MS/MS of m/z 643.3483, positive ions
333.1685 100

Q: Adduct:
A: [2M+Na]+
Q: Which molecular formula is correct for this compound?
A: C18H22N4O
Q: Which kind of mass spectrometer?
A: Bruker timsTOF Pro 2
Q: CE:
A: 20/40/60 eV combined
Q: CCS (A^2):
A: 241.0
